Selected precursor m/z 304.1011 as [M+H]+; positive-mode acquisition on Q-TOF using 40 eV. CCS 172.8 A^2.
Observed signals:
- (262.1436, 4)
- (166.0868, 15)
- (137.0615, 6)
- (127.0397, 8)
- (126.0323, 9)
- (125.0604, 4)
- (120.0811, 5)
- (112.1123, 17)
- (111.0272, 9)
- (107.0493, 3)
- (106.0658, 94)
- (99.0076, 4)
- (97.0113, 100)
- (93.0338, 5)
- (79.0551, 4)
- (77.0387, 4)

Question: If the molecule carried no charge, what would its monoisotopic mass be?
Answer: 303.0929
Question: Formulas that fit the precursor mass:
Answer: C9H17N7OS2 (+0.7 ppm), C16H17NO3S (+3.0 ppm), C8H13F4N5O3 (-5.4 ppm), C9H20ClFN3O3P (+7.7 ppm), C12H21Cl2F2NO (-9.9 ppm); 45 CHNOPSFCl formulas within 10 ppm
Question: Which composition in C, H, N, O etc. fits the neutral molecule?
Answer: C16H17NO3S
Question: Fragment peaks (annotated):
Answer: 166.0868 C9H12NO2+; 126.0323 C9H4N+; 120.0811 C8H10N+; 111.0272 C6H7S+; 106.0658 C7H8N+; 97.0113 C5H5S+; 79.0551 C6H7+; 77.0387 C6H5+
Question: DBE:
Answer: 9
Question: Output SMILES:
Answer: O=C(O)CCc1ccc(NC(=O)CCc2cccs2)cc1
Question: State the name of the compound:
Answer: 3-{4-[3-(thiophen-2-yl)propanamido]phenyl}propanoic acid
